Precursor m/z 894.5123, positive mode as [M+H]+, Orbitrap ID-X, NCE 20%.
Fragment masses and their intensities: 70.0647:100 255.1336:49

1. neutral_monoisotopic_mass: 893.5051
2. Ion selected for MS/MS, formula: C50H68N7O8+
3. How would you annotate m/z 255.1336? C12H19N2O4+
4. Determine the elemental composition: C50H67N7O8
5. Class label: Carboxylic acids and derivatives / Amino acids, peptides, and analogues
6. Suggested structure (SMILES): COC(=O)NC(C(=O)N1CCCC1C(=O)Nc1ccc(C2CCC(c3ccc(NC(=O)C4CCCN4C(=O)C(NC(=O)OC)C(C)C)cc3)N2c2ccc(C(C)(C)C)cc2)cc1)C(C)C
7. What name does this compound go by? Ombitasvir
